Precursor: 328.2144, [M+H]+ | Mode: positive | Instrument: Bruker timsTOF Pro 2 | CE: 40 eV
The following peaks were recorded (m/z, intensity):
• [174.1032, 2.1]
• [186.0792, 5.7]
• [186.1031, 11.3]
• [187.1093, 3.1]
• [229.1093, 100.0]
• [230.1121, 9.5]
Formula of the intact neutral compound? C18H25N5O
Structure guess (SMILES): C1CCC(C)N(C(=O)NCc2ccc(-n3nc(C)cc3C)nc2)C1
